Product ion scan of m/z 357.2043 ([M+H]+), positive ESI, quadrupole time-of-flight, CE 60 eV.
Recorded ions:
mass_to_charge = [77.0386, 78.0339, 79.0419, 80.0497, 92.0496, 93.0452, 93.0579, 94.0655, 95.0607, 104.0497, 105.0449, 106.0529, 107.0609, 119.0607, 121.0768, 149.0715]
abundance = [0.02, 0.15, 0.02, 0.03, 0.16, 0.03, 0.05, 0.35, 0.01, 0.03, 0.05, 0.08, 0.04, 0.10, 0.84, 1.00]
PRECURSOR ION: C18H25N6O2+
FORMULA: C18H24N6O2
RDBE: 10
SMILES: CN(C)c1ccncc1C(=O)NCC1CCC(c2nc(C3CC3)n[nH]2)O1
